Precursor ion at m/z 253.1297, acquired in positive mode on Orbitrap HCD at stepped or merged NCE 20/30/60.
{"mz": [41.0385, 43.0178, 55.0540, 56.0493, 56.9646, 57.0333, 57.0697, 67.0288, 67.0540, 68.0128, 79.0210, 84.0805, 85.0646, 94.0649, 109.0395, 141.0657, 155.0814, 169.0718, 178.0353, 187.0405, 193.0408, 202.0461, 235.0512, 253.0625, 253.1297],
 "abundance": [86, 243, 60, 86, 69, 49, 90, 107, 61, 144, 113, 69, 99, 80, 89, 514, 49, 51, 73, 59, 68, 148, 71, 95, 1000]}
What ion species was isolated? [M+H]+
Calc. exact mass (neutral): 252.1222
What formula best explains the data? C11H16N4O3
PRECURSOR_FORMULA: C11H17N4O3+
Assign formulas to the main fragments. 85.0646 C5H9O+; 68.0128 C3H2NO+; 67.0540 C5H7+; 67.0288 C3H3N2+; 57.0697 C4H9+; 56.0493 C3H6N+; 43.0178 C2H3O+; 41.0385 C3H5+
Are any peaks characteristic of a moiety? 57.0697 = butyl cation
SMILES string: CC1(Cn2cc(C(=O)NC3COC3)nn2)COC1
